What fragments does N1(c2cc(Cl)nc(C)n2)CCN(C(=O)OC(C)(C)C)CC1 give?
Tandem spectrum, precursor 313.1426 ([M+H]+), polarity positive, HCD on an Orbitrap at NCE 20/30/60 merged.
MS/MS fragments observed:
129.0212 4
136.0868 15
170.0479 13
213.0901 95
257.0797 100
313.1420 14
